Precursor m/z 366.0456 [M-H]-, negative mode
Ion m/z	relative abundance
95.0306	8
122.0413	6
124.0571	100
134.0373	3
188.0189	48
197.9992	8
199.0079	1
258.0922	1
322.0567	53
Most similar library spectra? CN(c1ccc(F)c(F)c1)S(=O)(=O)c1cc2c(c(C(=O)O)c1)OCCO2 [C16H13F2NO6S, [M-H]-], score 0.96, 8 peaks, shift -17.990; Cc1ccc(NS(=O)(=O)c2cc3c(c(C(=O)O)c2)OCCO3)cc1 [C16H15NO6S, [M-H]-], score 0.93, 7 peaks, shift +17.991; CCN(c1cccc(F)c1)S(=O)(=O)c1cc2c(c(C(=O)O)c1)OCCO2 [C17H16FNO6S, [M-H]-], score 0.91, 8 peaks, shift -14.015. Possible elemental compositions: C16H14FNO6S (+0.8 ppm), C11H9F4N5O5 (-3.0 ppm), C16H9N5O6 (-6.6 ppm); 142 CHNOPSFCl formulas within 10 ppm. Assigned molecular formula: C16H14FNO6S. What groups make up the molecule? carboxylic acid, aniline nitrogen, sulfonamide, benzene ring, aryl fluoride. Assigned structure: CN(c1ccc(F)cc1)S(=O)(=O)c1cc2c(c(C(=O)O)c1)OCCO2. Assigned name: 7-[(4-fluorophenyl)(methyl)sulfamoyl]-2,3-dihydro-1,4-benzodioxine-5-carboxylic acid. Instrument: Bruker timsTOF Pro 2. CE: stepped 20/40/60 eV. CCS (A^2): 181.7.
